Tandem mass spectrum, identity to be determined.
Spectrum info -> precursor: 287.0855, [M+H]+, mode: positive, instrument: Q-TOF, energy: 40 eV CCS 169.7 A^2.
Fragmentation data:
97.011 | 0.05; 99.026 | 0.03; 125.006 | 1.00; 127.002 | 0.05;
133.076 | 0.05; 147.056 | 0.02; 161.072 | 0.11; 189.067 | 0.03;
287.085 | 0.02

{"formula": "C15H14N2O2S", "groups": "amide; lactam; benzene ring; thiophene", "smiles": "Cc1ccc(C(=O)Nc2ccc3c(c2)CCC(=O)N3)s1"}
